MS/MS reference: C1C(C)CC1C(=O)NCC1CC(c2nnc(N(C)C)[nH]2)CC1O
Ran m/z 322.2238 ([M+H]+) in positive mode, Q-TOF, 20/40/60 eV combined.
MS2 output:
# > 30 %
191.1302, 304.2142
# 5–30 %
163.0992, 175.0985, 176.1062, 179.1299, 208.1562, 322.2244
